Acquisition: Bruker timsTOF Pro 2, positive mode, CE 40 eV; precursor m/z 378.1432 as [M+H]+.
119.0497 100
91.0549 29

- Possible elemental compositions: C14H24FN5O2S2 (+1.0 ppm), C19H18F3N3O2 (+2.2 ppm), C21H19N3O4 (-4.3 ppm), C14H24F4NO4P (-5.3 ppm), C20H24ClNO4 (-9.2 ppm); 107 CHNOPSFCl formulas within 10 ppm
- State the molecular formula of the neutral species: C19H18F3N3O2
- Compound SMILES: C(=O)(c1ccc(C(F)(F)F)cn1)N1CCN(C(=O)c2ccc(C)cc2)CC1
